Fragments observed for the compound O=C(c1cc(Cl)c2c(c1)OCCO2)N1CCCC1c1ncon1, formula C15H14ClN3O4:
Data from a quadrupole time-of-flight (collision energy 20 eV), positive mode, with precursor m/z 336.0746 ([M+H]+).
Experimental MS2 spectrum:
[197.001,100%] (C9H6ClO3+)
[180.103,20%]
[112.076,20%]
[336.075,12%] (C15H15ClN3O4+)
[152.108,7%]
